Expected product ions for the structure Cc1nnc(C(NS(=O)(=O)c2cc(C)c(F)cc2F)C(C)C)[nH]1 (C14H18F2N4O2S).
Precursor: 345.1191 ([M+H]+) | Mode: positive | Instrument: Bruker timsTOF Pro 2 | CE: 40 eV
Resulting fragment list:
mz;Relative;assignment
96.0558;26;C4H6N3+
97.0633;8;
110.0714;13;
123.0791;5;
138.1030;100;C7H12N3+
Ion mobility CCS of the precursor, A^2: 177.9
